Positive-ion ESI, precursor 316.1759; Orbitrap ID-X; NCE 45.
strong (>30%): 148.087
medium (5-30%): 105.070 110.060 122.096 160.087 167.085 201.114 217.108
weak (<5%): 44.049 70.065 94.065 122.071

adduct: [M+H]+
neutral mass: 315.1695
formula: C16H21N5O2
smiles: Cc1ccc(N2CC(N(C)C(=O)Cc3c(C)noc3C)C2)nn1
